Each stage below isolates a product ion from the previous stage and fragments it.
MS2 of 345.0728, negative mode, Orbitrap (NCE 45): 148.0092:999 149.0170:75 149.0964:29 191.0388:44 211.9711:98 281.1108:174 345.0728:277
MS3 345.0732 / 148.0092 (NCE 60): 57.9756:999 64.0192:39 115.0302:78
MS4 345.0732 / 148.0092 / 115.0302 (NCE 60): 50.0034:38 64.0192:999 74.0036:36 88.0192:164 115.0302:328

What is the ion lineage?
C17H17N2O2S2-, minus C10H13O2S gives C7H4N2S-, minus HS gives C7H3N2-
1. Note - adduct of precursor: [M-H]-
2. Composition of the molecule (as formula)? C17H18N2O2S2
3. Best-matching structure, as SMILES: Cc1cc(C)c(C)c(S(=O)(=O)Nc2ccc3ncsc3c2)c1C
